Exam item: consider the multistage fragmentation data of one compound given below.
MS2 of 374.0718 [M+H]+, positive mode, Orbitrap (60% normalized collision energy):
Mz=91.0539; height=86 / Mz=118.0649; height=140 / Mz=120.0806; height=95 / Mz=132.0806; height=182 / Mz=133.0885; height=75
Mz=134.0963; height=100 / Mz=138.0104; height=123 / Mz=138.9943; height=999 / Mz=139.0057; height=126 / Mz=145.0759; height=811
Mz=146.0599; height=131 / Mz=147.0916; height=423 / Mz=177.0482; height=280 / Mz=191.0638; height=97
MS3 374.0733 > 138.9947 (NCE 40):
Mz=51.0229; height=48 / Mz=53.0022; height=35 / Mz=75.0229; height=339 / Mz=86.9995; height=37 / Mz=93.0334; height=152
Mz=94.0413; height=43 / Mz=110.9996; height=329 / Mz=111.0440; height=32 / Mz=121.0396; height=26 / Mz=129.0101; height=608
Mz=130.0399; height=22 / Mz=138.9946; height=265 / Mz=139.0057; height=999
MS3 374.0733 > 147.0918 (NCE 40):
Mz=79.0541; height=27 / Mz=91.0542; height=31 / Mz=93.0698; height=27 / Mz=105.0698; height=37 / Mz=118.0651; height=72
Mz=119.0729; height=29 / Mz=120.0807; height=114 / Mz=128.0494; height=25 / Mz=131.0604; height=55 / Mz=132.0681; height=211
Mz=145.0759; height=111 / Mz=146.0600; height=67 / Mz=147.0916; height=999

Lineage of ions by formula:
C18H17ClN3O2S+ -(C11H13N3OS)-> C7H4ClO+
C18H17ClN3O2S+ -(C9H6ClNO2S)-> C9H11N2+
Write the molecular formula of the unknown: C18H16ClN3O2S. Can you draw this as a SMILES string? c1(C)ccc(C)cc1N1C(=O)CSC1=NNC(=O)c1ccccc1Cl.
